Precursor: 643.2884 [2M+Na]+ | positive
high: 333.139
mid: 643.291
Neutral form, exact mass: 310.1493
From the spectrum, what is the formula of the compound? C16H20F2N2O2
Which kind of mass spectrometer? Bruker timsTOF Pro 2
CE: 20 eV
Collision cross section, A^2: 245.8
